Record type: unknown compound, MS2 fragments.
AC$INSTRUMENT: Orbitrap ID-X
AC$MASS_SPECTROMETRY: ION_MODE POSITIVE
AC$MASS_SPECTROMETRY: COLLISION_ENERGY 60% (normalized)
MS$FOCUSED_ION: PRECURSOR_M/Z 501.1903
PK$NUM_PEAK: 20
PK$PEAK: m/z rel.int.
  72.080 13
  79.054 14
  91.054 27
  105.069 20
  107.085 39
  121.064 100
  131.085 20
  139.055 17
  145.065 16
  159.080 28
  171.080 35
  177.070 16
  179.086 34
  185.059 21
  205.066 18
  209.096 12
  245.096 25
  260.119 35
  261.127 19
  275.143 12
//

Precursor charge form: [M+H]+
Which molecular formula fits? C25H31F3O5S
Top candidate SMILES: CCC(=O)OC1(C(=O)SCF)C(C)CC2C3CC(F)C4=CC(=O)C=CC4(C)C3(F)C(O)CC21C
Substance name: Fluticasone propionate
